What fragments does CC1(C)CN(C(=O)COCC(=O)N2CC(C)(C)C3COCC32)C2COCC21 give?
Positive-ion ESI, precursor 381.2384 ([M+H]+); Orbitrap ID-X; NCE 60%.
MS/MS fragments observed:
intense, above 30% of base peak: 154.122 / 212.128
moderate, 5-30%: 140.107 / 182.117
faint, below 5%: 55.054 / 110.096 / 124.112 / 126.128 / 184.132
